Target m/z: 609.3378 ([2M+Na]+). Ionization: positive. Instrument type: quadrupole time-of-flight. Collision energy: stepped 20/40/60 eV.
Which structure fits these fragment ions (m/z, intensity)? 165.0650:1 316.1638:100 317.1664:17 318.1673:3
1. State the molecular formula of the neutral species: C15H23N3O3
2. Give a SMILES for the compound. COCc1ccc(CNC(=O)NCC(C)(C)C(N)=O)cc1
3. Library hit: 3-[({[4-(methoxymethyl)phenyl]methyl}carbamoyl)amino]-2,2-dimethylpropanamide
